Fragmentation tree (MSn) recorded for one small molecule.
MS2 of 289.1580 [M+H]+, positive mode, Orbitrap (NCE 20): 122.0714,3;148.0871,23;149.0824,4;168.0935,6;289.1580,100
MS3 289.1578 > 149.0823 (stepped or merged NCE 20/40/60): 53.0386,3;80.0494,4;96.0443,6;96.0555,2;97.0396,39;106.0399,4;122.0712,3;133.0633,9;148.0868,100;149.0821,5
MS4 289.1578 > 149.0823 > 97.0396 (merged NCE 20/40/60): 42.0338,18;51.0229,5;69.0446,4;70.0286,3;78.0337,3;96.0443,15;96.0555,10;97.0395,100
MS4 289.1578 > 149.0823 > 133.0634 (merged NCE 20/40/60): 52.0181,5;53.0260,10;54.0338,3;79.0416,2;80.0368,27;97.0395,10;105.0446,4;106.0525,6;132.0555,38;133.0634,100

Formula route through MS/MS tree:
C14H18FN6+ -(C7H9FN2)-> C7H9N4+ -(H2N)-> C7H7N3+
Top-ranked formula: C14H17FN6. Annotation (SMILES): CCc1ncnc(N2CCN(c3ncccn3)CC2)c1F.
